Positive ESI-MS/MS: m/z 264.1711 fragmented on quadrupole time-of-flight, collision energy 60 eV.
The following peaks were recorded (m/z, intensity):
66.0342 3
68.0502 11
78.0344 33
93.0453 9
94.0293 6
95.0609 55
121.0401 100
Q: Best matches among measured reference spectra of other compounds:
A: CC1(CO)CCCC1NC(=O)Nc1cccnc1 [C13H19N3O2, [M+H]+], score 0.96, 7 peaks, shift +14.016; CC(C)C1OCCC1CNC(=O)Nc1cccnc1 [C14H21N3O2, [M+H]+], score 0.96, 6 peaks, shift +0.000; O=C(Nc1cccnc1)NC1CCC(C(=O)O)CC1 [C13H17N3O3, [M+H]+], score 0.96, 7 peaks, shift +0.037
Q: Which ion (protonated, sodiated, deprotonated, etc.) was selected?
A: [M+H]+
Q: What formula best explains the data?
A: C14H21N3O2
Q: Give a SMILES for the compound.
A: CCOC1CC(NC(=O)Nc2cccnc2)C1(C)C
